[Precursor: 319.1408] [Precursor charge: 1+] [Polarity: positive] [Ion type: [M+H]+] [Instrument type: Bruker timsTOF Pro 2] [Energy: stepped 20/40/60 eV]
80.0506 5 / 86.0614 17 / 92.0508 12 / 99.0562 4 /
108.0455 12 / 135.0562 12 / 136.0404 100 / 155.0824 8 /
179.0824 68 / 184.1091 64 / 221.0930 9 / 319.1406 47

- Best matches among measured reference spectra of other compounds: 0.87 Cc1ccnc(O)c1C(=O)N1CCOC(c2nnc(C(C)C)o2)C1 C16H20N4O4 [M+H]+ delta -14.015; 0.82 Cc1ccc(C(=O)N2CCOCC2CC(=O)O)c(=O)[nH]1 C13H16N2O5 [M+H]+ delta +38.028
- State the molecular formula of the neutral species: C15H18N4O4
- Molecular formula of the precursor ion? C15H19N4O4+
- Assign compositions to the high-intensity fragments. 184.1091 C8H14N3O2+; 179.0824 C9H11N2O2+; 136.0404 C7H6NO2+; 135.0562 C7H7N2O+; 86.0614 C4H8NO+
- Inferred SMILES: CCc1nnc(C2CN(C(=O)c3cncc(C)c3O)CCO2)o1
